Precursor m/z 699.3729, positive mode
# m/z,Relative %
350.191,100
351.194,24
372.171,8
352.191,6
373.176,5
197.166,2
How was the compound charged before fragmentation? [2M+H]+
Give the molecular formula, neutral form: C18H27N3O2S
Proposed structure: O=C(NCCc1cccs1)NC1CCN(C(=O)C2CCCCC2)C1
Which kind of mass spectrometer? Bruker timsTOF Pro 2
Which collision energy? 20 eV
Collision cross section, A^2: 260.3
